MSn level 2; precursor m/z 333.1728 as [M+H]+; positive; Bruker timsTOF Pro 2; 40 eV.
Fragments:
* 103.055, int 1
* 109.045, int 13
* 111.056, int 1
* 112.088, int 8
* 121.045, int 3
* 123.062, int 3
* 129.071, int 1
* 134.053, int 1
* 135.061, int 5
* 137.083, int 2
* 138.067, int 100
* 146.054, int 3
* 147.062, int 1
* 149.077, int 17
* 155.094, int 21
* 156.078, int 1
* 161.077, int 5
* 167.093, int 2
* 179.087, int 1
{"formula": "C17H21FN4O2", "smiles": "Cc1nn(C)c(N)c1C(=O)NC1(c2cccc(F)c2)CCOCC1", "name": "5-amino-N-[4-(3-fluorophenyl)oxan-4-yl]-1,3-dimethyl-1H-pyrazole-4-carboxamide"}
